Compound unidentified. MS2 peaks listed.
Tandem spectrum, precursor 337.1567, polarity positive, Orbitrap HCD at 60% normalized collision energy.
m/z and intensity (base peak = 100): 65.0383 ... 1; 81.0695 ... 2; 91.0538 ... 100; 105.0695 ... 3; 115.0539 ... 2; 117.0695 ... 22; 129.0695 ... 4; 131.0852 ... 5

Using [M+H]+, the arithmetic 337.1567 - 1.0073 gives 336.1494 Da for M.
26 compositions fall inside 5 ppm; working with C17H24N2O3S (-4.0 ppm; RDBE 7).
So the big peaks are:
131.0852 C10H11+, loss of C7H14N2O3S
129.0695 C10H9+, loss of C7H16N2O3S
117.0695 C9H9+, loss of C8H16N2O3S
91.0538 C7H7+, loss of C10H18N2O3S; benzyl/tropylium
Matched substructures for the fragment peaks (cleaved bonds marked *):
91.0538 *Cc1ccccc1
Result: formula C17H24N2O3S, SMILES O=C(NC1CCS(=O)(=O)C1)N1CCC(Cc2ccccc2)CC1
